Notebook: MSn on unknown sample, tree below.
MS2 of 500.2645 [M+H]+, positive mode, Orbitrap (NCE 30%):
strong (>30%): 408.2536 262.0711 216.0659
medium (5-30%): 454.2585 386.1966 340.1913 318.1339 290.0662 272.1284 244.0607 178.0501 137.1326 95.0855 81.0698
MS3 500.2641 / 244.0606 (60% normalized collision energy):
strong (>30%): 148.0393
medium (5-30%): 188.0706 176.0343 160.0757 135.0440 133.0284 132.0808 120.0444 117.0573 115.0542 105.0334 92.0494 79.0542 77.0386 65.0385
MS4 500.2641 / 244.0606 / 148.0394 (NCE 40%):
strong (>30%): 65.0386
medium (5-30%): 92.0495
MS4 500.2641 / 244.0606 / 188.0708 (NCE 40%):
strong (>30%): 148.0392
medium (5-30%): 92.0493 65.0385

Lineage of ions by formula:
C28H38NO7+, minus C15H28O3 gives C13H10NO4+, minus C5H4O2 gives C8H6NO2+
C28H38NO7+, minus C15H28O3 gives C13H10NO4+, minus C2O2 gives C11H10NO2+
- Suggest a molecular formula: C28H37NO7
- Based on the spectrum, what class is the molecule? Carboxylic acids and derivatives / Amino acids, peptides, and analogues
- Connectivity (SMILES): CC(C)=CCCC(C)=CCCC(C)=CCc1c(O)cc2c(c1O)CN(C(CCC(=O)O)C(=O)O)C2=O
